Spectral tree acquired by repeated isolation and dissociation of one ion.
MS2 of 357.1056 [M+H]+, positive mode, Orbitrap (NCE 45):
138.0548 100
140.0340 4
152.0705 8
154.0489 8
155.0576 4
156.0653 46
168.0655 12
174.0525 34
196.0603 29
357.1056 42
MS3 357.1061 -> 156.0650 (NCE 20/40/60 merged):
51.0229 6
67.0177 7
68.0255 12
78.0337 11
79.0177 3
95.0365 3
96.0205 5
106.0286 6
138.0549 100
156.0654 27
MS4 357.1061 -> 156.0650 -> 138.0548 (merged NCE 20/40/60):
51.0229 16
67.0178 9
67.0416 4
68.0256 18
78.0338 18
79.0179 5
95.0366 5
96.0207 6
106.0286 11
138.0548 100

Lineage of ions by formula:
C16H16F3N2O4+ -(C9H6F3NO)-> C7H10NO3+ -(H2O)-> C7H8NO2+
Question: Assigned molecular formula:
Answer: C16H15F3N2O4
Question: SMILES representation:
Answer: COc1cn(CC(=O)Nc2cccc(C(F)(F)F)c2)c(CO)cc1=O
